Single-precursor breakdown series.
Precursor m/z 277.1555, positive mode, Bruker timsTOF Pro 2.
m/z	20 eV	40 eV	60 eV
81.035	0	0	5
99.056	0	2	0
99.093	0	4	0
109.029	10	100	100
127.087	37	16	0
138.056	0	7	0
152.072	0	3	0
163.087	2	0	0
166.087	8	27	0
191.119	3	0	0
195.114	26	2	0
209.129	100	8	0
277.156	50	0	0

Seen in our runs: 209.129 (C11H17N2O2+) tops the low-energy scan, 109.029 (C6H5O2+) tops the high-energy scan.
adduct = [M+H]+
formula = C15H20N2O3
smiles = Cc1ccoc1C(=O)N1CCCN(C(=O)C2CC2)CC1
name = 1-cyclopropanecarbonyl-4-(3-methylfuran-2-carbonyl)-1,4-diazepane
